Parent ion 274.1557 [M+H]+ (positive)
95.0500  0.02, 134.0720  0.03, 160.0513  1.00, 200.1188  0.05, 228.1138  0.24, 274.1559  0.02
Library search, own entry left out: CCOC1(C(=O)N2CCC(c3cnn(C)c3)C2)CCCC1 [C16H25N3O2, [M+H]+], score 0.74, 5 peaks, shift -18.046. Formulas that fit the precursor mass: C7H21ClFN7O (+1.5 ppm), C15H19N3O2 (+2.6 ppm), C13H24NO3P (-3.5 ppm), C14H24ClNO2 (-4.1 ppm); 13 CHNOPSFCl formulas within 10 ppm. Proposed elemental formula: C15H19N3O2. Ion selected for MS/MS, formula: C15H20N3O2+. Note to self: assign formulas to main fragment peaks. 228.1138 C13H14N3O+, 200.1188 C12H14N3+, 160.0513 C8H6N3O+, 134.0720 C7H8N3+. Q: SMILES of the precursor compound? CCOC1(C(=O)Nc2nc3ccccc3[nH]2)CCCC1. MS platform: Bruker timsTOF Pro 2. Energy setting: 20 eV. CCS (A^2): 168.9.
